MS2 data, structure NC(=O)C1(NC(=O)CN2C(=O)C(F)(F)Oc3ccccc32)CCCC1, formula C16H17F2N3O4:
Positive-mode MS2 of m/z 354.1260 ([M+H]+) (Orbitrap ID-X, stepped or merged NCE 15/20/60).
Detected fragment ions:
large (>30%)	83.049, 84.081, 170.041, 276.121
medium (5-30%)	59.060, 95.049, 198.036, 309.105
